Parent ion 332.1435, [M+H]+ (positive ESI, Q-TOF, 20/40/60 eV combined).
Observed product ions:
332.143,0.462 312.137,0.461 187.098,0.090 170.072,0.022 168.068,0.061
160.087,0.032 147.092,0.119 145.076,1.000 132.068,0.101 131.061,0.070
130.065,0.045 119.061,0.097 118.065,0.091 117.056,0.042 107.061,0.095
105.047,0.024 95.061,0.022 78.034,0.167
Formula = C15H15F2N7
Smiles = FC(F)c1nnc2ccc(NC3CCN(c4ccccn4)C3)nn12
